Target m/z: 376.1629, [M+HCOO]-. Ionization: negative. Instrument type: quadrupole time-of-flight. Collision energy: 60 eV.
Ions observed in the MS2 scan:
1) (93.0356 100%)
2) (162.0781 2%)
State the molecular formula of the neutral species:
C16H21N5O3
Compound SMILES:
O=C(NCc1nnc2n1CCC2)NCC(O)COc1ccccc1
